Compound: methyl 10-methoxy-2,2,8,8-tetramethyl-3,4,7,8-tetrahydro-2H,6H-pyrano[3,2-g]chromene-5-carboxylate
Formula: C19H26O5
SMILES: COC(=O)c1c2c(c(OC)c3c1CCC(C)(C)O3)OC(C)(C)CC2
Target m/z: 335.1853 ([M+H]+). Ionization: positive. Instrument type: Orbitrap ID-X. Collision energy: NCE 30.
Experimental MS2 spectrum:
pk 69.069 26, pk 211.060 25, pk 235.096 11, pk 247.096 43, pk 267.123 7
pk 279.123 100, pk 335.185 4
